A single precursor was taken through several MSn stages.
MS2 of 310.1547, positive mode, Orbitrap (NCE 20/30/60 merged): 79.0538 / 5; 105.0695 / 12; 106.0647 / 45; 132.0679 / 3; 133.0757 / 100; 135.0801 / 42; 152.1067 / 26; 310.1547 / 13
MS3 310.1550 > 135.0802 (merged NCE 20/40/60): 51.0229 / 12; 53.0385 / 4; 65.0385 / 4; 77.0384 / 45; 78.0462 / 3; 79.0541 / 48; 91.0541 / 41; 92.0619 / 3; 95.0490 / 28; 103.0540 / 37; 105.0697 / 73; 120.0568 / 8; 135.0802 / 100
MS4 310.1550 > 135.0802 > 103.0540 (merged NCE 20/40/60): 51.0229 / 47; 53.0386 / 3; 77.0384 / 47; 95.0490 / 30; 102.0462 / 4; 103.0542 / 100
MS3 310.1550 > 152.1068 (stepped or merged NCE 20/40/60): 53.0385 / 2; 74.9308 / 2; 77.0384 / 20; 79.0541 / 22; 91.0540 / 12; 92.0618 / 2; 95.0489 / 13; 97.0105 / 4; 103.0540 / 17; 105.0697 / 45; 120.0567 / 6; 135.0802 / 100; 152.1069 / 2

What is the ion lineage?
C18H20N3O2+ -(C9H9N3O)-> C9H11O+ -(CH4O)-> C8H7+
C18H20N3O2+ -(C9H6N2O)-> C9H14NO+
Which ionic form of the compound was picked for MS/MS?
[M+H]+
Molecular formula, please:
C18H19N3O2
Molecular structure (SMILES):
COc1cccc(CCNC(=O)Nc2c[nH]c3ccccc23)c1
